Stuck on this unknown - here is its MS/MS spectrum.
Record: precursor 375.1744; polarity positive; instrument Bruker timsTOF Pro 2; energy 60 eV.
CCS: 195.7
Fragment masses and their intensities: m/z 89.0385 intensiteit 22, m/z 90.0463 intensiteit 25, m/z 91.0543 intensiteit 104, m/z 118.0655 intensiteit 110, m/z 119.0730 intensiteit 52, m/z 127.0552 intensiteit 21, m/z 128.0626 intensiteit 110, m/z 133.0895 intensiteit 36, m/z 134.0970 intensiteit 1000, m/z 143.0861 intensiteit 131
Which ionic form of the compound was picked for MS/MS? [M+H]+. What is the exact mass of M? 374.1664. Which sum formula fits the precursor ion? C20H27N2O3S+. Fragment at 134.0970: C9H12N+. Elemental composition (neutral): C20H26N2O3S. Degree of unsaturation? 9. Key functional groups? amide, sulfonamide, benzene ring. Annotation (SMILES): CC(C)Cc1ccccc1C(=O)NCc1ccc(S(=O)(=O)N(C)C)cc1.
